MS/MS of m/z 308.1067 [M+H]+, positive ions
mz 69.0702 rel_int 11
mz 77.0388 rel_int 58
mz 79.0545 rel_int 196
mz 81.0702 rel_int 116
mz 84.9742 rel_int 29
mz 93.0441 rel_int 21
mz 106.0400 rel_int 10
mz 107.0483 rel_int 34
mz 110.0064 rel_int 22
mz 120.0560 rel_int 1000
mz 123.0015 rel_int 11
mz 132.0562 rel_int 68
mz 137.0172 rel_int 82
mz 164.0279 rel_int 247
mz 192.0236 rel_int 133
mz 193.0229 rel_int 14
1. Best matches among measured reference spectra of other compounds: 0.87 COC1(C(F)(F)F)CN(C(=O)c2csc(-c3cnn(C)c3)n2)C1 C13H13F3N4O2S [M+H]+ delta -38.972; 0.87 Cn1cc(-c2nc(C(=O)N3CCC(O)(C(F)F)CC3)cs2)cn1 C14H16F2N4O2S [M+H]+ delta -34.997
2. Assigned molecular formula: C14H17N3O3S
3. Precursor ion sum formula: C14H18N3O3S+
4. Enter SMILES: Cn1cc(-c2nc(C(=O)OCC3CCCOC3)cs2)cn1
5. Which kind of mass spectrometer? Bruker timsTOF Pro 2
6. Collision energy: 60 eV
7. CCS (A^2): 166.1
